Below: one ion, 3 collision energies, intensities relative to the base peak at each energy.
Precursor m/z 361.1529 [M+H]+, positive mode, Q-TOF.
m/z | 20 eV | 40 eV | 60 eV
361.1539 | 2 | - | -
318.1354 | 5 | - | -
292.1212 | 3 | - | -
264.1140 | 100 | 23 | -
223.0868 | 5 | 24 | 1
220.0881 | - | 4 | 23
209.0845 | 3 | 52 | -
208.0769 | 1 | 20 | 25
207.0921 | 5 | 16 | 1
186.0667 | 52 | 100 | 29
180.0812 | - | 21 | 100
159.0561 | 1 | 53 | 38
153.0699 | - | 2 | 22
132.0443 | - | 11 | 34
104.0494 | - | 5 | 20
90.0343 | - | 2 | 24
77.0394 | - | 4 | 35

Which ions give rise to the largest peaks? 208.0769 C14H10NO+, 186.0667 C10H8N3O+, 180.0812 C13H10N+, 132.0443 C8H6NO+, 104.0494 C7H6N+, 90.0343 C6H4N+, 77.0394 C6H5+. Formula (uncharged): C18H16N8O. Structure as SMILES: Cc1nnnn1-c1cccc(NC(=O)c2ccccc2Cn2cncn2)c1.
